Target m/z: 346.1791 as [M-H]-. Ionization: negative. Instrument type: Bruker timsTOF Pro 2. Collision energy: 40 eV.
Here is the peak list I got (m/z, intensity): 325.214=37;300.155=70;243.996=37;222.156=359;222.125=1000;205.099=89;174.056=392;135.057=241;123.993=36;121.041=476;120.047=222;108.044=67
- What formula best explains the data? C18H25N3O4
- Double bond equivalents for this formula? 8
- Please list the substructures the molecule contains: amide, alcohol
- Structure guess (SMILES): O=C(CC1=CCOCC1)NCC1CC(c2nc(C3CC3)no2)CC1O
